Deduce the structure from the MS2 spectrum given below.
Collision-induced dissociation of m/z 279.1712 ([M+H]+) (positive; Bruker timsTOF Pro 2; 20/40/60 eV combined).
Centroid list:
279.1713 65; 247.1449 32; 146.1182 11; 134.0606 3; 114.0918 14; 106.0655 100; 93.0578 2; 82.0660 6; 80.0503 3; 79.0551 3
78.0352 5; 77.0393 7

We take [M+H]+, so the intact neutral weighs 279.1712 - 1.0073 = 278.1639 Da.
10 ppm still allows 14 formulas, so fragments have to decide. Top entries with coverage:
C15H22N2O3 +3.2 ppm, 91%
C13H19FN6 -5.7 ppm, 59%
C9H23N6O2P +6.9 ppm, 21%
For C15H22N2O3, m/z 247.1449 corresponds to C14H19N2O2+; C13H19FN6 offers no such fragment.
Looks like C15H22N2O3 is the answer: fragments fit, +3.2 ppm, RDBE 6.
Fragment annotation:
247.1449 C14H19N2O2+, loss of methanol (CH4O)
146.1182 C7H16NO2+, loss of C8H7NO
114.0918 C6H12NO+, loss of C9H11NO2
106.0655 C7H8N+, loss of C8H15NO3
82.0660 C5H8N+, loss of C10H15NO3
80.0503 C5H6N+, loss of C10H17NO3
78.0352 C5H4N+, loss of C10H19NO3
77.0393 C6H5+, loss of C9H18N2O3
What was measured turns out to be c1(CCC(=O)N2CC(OC)CC2COC)ccncc1, i.e. C15H22N2O3.
